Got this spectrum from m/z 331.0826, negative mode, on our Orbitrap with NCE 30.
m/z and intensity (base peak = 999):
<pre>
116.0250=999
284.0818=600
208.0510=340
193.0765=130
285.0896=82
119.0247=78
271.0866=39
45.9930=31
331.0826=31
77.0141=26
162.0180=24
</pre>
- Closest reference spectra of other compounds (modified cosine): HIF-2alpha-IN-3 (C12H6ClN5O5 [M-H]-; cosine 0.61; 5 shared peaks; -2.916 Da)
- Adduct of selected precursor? [M-H]-
- What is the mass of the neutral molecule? 332.0909
- State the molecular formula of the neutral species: C18H12N4O3
- Calculated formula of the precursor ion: C18H11N4O3-
- What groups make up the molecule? aniline nitrogen; nitro; benzene ring
- Suggested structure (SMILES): O=[N+]([O-])c1ccc(Nc2ccccc2-c2ccccc2)c2nonc12
- Chemical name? 10074-G5
